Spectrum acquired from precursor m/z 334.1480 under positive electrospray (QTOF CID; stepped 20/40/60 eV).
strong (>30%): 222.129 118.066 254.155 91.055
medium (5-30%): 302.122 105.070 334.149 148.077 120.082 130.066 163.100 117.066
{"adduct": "[M+H]+", "neutral_mass": "333.1399", "formula": "C18H23NO3S", "precursor_ion": "C18H24NO3S+", "fragments": "302.122 C17H20NO2S+; 254.155 C17H20NO+; 222.129 C16H16N+; 148.077 C9H10NO+; 120.082 C8H10N+; 118.066 C8H8N+; 105.070 C8H9+; 91.055 C7H7+", "neutral_losses": "CH4O (methanol) to 302.122", "smiles": "COC(CNc1ccccc1CS(C)(=O)=O)Cc1ccccc1"}
